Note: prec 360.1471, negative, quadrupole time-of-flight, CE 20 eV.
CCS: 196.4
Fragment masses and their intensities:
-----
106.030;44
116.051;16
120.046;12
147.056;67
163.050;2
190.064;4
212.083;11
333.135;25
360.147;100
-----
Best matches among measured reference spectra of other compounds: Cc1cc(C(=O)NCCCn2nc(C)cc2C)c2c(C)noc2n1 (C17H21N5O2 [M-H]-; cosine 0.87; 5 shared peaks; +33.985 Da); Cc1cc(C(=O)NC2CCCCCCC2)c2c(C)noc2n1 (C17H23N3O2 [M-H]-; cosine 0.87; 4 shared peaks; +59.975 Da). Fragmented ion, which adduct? [M-H]-. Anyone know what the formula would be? C20H19N5O2. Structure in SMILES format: C(=O)(NCCc1ccn(-c2ccccc2)n1)c1cc(C)nc2onc(C)c12.
